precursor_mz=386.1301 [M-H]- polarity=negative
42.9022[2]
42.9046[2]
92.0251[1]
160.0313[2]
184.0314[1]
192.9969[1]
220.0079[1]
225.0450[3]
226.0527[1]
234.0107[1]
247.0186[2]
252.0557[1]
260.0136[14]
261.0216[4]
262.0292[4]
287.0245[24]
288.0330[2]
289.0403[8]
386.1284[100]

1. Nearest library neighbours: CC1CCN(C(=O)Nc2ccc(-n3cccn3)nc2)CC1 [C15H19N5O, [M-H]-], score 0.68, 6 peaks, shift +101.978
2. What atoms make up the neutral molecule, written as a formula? C18H19ClFN7
3. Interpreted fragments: 289.0403 C12H7ClFN6-; 287.0245 C12H5ClFN6-
4. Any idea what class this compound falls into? Benzenoids > Benzene and substituted derivatives > Aniline and substituted anilines
5. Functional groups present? tertiary amine, aniline nitrogen, benzene ring, piperidine, pyrimidine, aryl fluoride, aryl chloride
6. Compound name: Falnidamol
7. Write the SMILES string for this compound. n1c(NC2CCN(C)CC2)ncc2ncnc(Nc3ccc(F)c(Cl)c3)c12
8. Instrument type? Orbitrap ID-X
9. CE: NCE 20/60 merged
